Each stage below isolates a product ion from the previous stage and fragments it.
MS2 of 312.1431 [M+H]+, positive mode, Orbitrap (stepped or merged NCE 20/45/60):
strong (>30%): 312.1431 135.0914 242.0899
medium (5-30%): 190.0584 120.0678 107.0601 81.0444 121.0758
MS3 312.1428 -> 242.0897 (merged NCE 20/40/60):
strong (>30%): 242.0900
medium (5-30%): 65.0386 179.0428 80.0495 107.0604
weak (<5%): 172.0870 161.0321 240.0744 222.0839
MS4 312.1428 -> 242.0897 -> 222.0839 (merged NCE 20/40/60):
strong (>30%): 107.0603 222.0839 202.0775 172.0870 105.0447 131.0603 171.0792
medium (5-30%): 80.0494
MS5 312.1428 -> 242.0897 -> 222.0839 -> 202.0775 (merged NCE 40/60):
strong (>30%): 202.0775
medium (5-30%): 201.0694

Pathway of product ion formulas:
C14H17F3N5+ -(C3H6N2)-> C11H11F3N3+ -(FH)-> C11H10F2N3+ -(FH)-> C11H9FN3+
FORMULA: C14H16F3N5
SMILES: c1(N2CCC(c3ncc[nH]3)CC2)nc(C)cc(C(F)(F)F)n1
